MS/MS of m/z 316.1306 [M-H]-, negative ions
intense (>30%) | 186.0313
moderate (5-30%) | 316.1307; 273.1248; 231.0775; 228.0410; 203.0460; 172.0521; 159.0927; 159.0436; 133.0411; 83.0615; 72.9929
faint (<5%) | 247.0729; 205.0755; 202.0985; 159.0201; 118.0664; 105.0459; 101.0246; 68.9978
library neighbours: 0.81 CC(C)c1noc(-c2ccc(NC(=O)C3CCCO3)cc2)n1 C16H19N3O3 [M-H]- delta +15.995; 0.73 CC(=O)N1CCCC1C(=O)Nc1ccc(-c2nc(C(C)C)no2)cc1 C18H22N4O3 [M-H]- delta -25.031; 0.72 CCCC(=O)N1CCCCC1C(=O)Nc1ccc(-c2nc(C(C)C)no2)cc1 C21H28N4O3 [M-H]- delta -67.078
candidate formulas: C8H21ClFN7O3 (+0.1 ppm), C16H19N3O4 (+1.0 ppm), C9H16FN9O3 (+5.9 ppm); 41 CHNOPSFCl formulas within 10 ppm
formula: C16H19N3O4
precursor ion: C16H18N3O4-
fragments: 186.0313 C9H4N3O2-, 172.0521 C9H6N3O-, 159.0927 C10H11N2-
name: N-{4-[3-(propan-2-yl)-1,2,4-oxadiazol-5-yl]phenyl}-1,4-dioxane-2-carboxamide
smiles: c1cc(-c2nc(C(C)C)no2)ccc1NC(=O)C1COCCO1
instrument: Bruker timsTOF Pro 2
collision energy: 40 eV
ccs: 184.8
